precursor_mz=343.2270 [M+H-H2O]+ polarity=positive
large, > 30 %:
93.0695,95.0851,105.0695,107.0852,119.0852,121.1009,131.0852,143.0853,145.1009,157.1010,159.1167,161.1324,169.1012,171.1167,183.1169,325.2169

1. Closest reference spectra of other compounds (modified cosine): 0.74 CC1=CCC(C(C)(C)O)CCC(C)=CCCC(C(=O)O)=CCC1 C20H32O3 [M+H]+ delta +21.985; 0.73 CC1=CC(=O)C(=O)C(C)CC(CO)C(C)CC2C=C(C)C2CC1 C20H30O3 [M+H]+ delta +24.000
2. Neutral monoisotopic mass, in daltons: 360.2301
3. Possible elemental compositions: C22H32O4 (+0.6 ppm), C12H30F2N6O4 (+1.7 ppm), C19H33FO5 (-2.5 ppm), C15H29F5N4 (-2.6 ppm); 14 CHNOPSFCl formulas within 5 ppm
4. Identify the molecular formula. C22H32O4
5. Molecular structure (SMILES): CC#CCC(C)C(O)C=CC1C(O)CC2CC(=CCCCC(=O)O)CC21
6. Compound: Iloprost
7. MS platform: Orbitrap ID-X
8. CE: NCE 30%
